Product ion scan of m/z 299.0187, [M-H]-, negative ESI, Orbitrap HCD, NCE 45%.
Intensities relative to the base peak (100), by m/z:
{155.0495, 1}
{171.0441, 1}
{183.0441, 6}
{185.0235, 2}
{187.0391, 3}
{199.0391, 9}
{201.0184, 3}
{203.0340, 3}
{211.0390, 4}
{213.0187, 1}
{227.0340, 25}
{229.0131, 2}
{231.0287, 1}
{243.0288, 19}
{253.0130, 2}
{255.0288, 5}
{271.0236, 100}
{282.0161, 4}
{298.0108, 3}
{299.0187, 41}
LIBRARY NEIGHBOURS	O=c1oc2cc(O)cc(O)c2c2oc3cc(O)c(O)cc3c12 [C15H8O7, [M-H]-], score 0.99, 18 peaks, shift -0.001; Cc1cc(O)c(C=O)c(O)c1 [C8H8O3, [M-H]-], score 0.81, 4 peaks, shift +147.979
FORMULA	C15H8O7
PRECURSOR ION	C15H7O7-
NEUTRAL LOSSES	CO (carbon monoxide) to 271.0236
SMILES	O=c1oc2c(O)cc(O)cc2c2oc3cc(O)c(O)cc3c12
NAME	Isodemethylwedelolactone
